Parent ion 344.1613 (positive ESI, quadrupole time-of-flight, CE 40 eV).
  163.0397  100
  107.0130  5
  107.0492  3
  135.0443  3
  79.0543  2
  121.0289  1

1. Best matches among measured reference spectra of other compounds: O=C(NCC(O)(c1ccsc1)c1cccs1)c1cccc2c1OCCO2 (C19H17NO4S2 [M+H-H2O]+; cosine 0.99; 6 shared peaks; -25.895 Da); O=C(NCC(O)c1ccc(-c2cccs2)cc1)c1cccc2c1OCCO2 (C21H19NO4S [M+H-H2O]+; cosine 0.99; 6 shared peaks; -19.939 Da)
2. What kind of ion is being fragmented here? [M+H]+
3. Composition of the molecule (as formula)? C18H21N3O4
4. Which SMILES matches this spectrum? Cc1nn(C)cc1C1OCCC1NC(=O)c1cccc2c1OCCO2
5. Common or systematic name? N-[(2R,3S)-2-(1,3-dimethyl-1H-pyrazol-4-yl)oxolan-3-yl]-2,3-dihydro-1,4-benzodioxine-5-carboxamide
